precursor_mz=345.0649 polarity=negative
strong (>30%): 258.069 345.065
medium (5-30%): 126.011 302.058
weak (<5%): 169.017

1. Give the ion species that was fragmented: [M-H]-
2. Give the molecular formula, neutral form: C17H15ClN2O4
3. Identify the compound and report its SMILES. c1cc(C(=O)O)ccc1CCC(=O)Nc1ccc(Cl)c(C(N)=O)c1
4. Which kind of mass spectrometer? Bruker timsTOF Pro 2
5. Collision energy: stepped 20/40/60 eV
6. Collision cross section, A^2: 186.6
